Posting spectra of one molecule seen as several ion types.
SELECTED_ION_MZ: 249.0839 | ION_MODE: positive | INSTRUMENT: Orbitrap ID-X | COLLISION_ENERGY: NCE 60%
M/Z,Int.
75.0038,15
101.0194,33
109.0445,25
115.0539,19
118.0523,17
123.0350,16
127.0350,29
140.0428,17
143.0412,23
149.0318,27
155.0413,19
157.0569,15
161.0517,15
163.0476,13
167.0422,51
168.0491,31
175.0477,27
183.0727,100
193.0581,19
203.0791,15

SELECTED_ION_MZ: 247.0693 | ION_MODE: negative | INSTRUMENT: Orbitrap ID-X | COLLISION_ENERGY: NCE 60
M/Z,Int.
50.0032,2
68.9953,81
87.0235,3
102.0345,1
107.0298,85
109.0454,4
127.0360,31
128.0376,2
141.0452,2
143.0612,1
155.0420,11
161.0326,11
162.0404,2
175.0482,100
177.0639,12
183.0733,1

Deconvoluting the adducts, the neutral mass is 248.0766 from 249.0839 as [M+H]+; 248.0766 from 247.0693 as [M-H]-.
Q: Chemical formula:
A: C10H11F3N2O2
Q: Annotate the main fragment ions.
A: from the [M+H]+ precursor, 183.0727 C9H9F2N2+; 175.0477 C7H6F3N2+; 168.0491 C8H6F2N2+; 167.0422 C5H6F3N2O+; 149.0318 C5H4F3N2+
Q: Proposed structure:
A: CC(C(=O)O)n1nc(C(F)(F)F)cc1C1CC1
